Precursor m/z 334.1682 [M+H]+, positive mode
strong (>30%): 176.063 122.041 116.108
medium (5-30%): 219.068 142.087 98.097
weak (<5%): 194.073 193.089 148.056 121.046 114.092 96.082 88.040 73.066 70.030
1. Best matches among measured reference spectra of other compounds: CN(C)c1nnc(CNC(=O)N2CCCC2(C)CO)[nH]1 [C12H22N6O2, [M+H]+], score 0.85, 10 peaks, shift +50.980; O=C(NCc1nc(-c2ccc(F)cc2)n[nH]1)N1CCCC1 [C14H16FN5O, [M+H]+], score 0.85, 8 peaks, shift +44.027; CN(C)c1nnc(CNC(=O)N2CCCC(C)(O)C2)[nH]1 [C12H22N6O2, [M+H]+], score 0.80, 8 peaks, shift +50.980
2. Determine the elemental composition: C16H20FN5O2
3. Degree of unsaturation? 9
4. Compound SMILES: CC1(C)CN(C(=O)NCc2nc(-c3ccc(F)cc3)n[nH]2)CCO1
5. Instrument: Bruker timsTOF Pro 2
6. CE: 40 eV
7. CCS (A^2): 182.7
